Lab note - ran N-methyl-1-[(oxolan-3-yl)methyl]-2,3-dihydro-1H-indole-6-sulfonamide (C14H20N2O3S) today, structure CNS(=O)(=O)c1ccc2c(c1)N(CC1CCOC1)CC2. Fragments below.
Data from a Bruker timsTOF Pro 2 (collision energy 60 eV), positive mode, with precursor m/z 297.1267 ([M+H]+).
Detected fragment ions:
77.0401 / 4 | 90.0469 / 2 | 114.0452 / 2 | 115.0544 / 3 | 117.0571 / 4 | 118.0662 / 11 | 130.0656 / 64 | 131.0733 / 100 | 141.0553 / 3 | 144.0817 / 4 | 145.0767 / 2 | 154.0653 / 3 | 155.0728 / 11 | 156.0801 / 4 | 172.0770 / 9 | 182.0958 / 3
CCS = 168.9
